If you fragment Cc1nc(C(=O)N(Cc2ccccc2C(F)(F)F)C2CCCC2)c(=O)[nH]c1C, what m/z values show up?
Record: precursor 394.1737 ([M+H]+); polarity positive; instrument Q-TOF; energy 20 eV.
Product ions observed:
150.0672 (5), 151.0519 (7, C7H7N2O2+), 159.0423 (4, C8H6F3+), 244.1314 (6, C13H17F3N+), 309.0869 (3), 326.1114 (100, C15H15F3N3O2+), 394.1740 (66, C20H23F3N3O2+)
CCS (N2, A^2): 186.0
